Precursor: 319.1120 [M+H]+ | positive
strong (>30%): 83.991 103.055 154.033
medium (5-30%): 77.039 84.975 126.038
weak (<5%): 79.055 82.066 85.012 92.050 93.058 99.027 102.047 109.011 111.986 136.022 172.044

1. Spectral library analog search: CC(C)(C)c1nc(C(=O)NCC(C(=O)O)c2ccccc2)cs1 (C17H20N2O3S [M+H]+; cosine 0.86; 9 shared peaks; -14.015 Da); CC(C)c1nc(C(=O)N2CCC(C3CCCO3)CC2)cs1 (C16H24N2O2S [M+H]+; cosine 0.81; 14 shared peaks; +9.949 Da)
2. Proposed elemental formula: C16H18N2O3S
3. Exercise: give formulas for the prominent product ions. 154.033 C7H8NOS+; 126.038 C6H8NS+; 103.055 C8H7+; 83.991 C3H2NS+; 77.039 C6H5+
4. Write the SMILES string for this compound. c1ccccc1C(CNC(=O)c1csc(C(C)C)n1)C(=O)O
5. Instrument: Bruker timsTOF Pro 2
6. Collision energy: 60 eV
7. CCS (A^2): 173.6
